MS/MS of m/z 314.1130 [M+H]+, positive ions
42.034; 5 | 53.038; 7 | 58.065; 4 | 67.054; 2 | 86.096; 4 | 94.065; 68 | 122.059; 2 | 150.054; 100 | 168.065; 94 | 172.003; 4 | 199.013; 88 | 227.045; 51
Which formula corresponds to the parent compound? C16H15N3O4
Fragment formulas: 150.054 C8H8NO2+, 94.065 C6H8N+, 42.034 C2H4N+
What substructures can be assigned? amide, lactam, benzene ring, pyridine
2D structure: Cc1cc(C)c(C(=O)Nc2ccc3c(c2)NC(=O)CO3)c(=O)[nH]1
MS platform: Orbitrap ID-X
Energy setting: NCE 60%
